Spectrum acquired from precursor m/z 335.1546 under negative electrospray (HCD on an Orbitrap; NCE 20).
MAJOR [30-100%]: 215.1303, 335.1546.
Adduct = [M-H]-
Neutral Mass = 336.1620
Candidate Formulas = C16H24N4O2S (-0.4 ppm), C10H23F3N4O5 (-0.5 ppm), C24H20N2 (-2.3 ppm), C9H24N10S2 (-2.4 ppm); 19 CHNOPSFCl formulas within 5 ppm
Formula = C16H24N4O2S
Smiles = CCCCS(=O)(=O)N1CCN(Cc2nc3ccccc3[nH]2)CC1
